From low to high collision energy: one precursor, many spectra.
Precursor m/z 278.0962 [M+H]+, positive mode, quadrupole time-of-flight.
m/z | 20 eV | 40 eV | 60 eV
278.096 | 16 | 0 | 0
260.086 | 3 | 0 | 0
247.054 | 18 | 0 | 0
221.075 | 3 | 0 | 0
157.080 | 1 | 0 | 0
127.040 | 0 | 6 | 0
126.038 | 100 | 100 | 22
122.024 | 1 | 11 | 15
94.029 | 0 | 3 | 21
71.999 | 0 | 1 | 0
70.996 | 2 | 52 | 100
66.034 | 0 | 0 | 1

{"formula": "C13H15N3O2S", "smiles": "CCc1nc(CN(C)C(=O)c2cccnc2O)cs1"}
